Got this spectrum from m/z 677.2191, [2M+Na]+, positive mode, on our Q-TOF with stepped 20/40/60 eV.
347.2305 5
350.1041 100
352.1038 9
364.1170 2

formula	C15H21NO5S
precursor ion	C30H42N2NaO10S2+
